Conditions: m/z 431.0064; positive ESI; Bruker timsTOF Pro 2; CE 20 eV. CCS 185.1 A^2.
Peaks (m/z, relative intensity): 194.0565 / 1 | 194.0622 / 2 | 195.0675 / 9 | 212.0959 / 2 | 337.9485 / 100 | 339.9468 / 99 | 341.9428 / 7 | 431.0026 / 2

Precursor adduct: [M+H]+
What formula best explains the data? C19H15BrN2O3S
What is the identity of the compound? 2-(2-bromobenzenesulfonamido)-N-phenylbenzamide
Candidate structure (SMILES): O=C(Nc1ccccc1)c1ccccc1NS(=O)(=O)c1ccccc1Br
